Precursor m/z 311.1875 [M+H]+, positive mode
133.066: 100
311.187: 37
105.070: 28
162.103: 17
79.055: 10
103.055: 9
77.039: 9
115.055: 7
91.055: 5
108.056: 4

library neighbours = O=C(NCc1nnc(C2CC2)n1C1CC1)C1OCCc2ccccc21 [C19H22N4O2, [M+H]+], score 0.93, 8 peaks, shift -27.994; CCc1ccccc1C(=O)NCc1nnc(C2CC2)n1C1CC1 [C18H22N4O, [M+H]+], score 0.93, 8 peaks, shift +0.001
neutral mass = 310.1794
formula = C18H22N4O
precursor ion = C18H23N4O+
diagnostic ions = 91.055 = benzyl/tropylium, 77.039 = phenyl
smiles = C1C(NC(=O)c2ccccc2CC)CCCN1c1ncccn1
instrument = Bruker timsTOF Pro 2
collision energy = stepped 20/40/60 eV
ccs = 173.4
